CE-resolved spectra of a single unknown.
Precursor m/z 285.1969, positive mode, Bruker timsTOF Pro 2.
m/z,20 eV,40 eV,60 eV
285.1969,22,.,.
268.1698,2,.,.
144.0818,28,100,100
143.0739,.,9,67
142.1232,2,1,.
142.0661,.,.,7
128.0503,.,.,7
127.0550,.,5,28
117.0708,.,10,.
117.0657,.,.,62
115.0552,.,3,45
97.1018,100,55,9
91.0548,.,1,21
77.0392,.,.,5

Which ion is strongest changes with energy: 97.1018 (C7H13+) at the low end, 144.0818 (C10H10N+) at the high end.
Q: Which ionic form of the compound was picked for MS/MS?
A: [M+H]+
Q: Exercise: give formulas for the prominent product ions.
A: 144.0818 C10H10N+, 143.0739 C10H9N+, 127.0550 C10H7+, 115.0552 C9H7+, 97.1018 C7H13+, 91.0548 C7H7+
Q: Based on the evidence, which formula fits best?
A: C18H24N2O
Q: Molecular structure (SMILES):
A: CCC1(C(=O)NCCc2c[nH]c3ccccc23)CCCC1
